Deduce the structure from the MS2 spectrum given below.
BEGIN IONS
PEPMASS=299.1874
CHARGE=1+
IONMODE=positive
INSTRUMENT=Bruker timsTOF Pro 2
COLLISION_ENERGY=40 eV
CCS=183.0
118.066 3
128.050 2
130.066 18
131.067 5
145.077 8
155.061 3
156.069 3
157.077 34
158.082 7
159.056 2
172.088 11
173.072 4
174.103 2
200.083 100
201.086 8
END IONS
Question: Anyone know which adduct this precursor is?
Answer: [M+H]+
Question: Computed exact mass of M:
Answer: 298.1794
Question: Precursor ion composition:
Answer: C17H23N4O+
Question: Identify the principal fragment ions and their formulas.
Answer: 200.083 C11H10N3O+; 172.088 C10H10N3+; 157.077 C10H9N2+; 145.077 C9H9N2+
Question: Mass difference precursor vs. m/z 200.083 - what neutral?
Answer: C6H13N
Question: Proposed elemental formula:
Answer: C17H22N4O
Question: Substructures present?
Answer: urea, benzene ring, pyrazole
Question: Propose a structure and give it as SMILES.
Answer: Cc1c(NC(=O)NCC2(C)CCC2)cnn1-c1ccccc1
